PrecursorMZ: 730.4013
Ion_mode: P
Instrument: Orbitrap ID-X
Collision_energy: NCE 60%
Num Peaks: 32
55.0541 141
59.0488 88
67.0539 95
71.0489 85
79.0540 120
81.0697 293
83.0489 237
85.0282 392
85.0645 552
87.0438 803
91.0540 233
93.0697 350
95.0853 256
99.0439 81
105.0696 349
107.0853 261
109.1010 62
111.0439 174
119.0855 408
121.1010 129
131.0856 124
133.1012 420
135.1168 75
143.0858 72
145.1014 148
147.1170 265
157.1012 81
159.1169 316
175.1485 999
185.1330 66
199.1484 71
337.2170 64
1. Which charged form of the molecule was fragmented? [M+NH4]+
2. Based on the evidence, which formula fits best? C36H56O14
3. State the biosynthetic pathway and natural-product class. Terpenoids / Steroids / Cardenolides
4. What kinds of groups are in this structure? lactone, alcohol, methoxy, glycoside, steroid-type tetracycle
5. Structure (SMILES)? COC1C(O)C(OC2CC(O)C3(C)C(CCC4C3CCC3(C)C(C5=CC(=O)OC5)CCC43O)C2)OC(C)C1OC1OC(CO)C(O)C(O)C1O
6. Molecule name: Acobioside a
